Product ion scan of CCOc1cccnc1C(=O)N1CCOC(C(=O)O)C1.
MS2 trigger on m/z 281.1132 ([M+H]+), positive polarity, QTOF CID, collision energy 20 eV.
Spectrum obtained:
[
122.061 [245] C7H8NO+
150.056 [1000] C8H8NO2+
168.066 [137]
235.109 [49] C12H15N2O3+
281.113 [503] C13H17N2O5+
]
CCS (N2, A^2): 158.3
